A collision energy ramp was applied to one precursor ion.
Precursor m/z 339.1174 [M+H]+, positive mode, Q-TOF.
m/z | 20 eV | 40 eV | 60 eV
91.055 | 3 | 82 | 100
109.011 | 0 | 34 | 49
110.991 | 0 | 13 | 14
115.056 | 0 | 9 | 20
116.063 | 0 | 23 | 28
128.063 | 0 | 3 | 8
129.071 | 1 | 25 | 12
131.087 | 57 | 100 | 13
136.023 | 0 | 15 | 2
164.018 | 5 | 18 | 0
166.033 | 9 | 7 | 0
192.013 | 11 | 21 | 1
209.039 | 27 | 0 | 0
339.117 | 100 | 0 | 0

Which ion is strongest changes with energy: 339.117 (C19H19N2O2S+) at the low end, 91.055 (C7H7+) at the high end.
- Assign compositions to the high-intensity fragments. 192.013 C9H6NO2S+, 164.018 C8H6NOS+, 136.023 C7H6NS+, 131.087 C10H11+, 129.071 C10H9+, 116.063 C9H8+, 115.056 C9H7+, 91.055 C7H7+
- What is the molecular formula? C19H18N2O2S
- Putative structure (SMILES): c1cccc(C2CC(NC(=O)Cc3coc(-c4cccs4)n3)C2)c1
